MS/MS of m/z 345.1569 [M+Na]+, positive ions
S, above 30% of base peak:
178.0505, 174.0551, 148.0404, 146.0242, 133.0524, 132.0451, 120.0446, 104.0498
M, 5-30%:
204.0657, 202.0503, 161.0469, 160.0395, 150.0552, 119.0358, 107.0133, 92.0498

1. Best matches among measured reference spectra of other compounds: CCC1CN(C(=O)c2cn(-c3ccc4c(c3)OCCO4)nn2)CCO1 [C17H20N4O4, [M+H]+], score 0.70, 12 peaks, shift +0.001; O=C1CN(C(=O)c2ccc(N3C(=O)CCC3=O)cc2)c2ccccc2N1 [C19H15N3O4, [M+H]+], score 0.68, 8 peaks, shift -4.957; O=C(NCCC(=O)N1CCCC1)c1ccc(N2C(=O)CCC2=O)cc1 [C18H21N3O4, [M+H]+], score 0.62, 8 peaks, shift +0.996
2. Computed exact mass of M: 322.1681
3. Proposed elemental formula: C20H22N2O2
4. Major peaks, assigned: 133.0524 C8H7NO+, 132.0451 C8H6NO+, 120.0446 C7H6NO+, 119.0358 C7H5NO+, 104.0498 C7H6N+, 92.0498 C6H6N+
5. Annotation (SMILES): Cc1cc2cc(CNC3CCOC3c3cccnc3)oc2cc1C
6. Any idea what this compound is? (2R,3S)-N-[(5,6-dimethyl-1-benzofuran-2-yl)methyl]-2-(pyridin-3-yl)oxolan-3-amine
7. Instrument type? Bruker timsTOF Pro 2
8. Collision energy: 60 eV
9. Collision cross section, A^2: 268.4
